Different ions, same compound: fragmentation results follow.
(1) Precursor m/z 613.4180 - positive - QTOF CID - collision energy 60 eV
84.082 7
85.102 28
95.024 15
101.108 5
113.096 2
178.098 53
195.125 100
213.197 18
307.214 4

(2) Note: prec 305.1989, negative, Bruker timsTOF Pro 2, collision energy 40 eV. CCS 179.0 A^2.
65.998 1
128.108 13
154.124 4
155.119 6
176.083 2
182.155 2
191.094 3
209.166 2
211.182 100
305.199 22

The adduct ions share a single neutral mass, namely 306.2054 from 613.4180 as [2M+H]+, 306.2062 from 305.1989 as [M-H]-.
Question: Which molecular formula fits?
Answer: C16H26N4O2
Question: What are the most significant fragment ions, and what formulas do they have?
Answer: from the [2M+H]+ precursor, 213.197 C12H25N2O+, 195.125 C9H15N4O+, 178.098 C9H12N3O+, 95.024 C4H3N2O+, 85.102 C6H13+
Question: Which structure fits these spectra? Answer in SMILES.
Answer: CC(C(=O)NC1CCN(C(=O)c2cn[nH]c2)CC1)C(C)(C)C
